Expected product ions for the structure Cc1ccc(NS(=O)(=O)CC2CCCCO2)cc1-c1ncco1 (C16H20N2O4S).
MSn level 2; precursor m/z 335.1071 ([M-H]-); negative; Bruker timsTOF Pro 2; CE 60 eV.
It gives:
strong (>30%): 173.072 [C10H9N2O-] 131.061 [C8H7N2-]
medium (5-30%): 172.064 171.057 [C10H7N2O-] 158.048 145.077 [C9H9N2-] 144.070 [C9H8N2-] 143.062 [C9H7N2-] 130.054 [C8H6N2-] 129.045 [C8H5N2-] 68.013 [C3H2NO-]
weak (<5%): 146.061 [C9H8NO-]
Collision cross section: 182.6
